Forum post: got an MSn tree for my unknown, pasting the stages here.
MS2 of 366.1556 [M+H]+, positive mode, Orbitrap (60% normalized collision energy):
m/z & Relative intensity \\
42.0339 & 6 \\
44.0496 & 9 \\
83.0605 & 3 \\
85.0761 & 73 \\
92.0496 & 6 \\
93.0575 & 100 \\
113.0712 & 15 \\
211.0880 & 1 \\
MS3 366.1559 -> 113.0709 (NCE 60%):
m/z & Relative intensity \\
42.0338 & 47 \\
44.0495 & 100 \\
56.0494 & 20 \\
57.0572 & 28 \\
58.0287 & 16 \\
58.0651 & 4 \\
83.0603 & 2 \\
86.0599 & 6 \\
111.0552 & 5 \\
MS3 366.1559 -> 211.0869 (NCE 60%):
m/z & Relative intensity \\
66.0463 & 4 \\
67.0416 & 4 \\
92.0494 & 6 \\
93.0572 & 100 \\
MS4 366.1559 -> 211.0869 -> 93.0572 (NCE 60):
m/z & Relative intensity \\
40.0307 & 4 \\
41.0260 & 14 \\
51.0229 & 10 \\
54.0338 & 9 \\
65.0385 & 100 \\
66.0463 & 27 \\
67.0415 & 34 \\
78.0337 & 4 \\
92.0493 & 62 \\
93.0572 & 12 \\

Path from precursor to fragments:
C19H20N5O3+ -(C14H11N3O2)-> C5H9N2O+
1. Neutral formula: C19H19N5O3
2. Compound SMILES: n1c(-c2cccc(OCc3cccnc3)c2)noc1C1CN(C)C(=O)CN1
